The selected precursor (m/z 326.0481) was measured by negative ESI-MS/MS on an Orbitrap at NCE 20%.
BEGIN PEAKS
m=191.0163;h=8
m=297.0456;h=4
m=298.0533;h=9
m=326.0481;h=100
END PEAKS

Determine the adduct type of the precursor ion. [M-H]-
Molecular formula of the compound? C17H13NO4S
Formula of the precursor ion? C17H12NO4S-
Which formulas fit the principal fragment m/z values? 298.0533 C16H12NO3S-; 297.0456 C16H11NO3S-; 191.0163 C10H7O2S-
Structure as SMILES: O=S(=O)(Nc1ccc2c(c1)OCO2)c1ccc2ccccc2c1
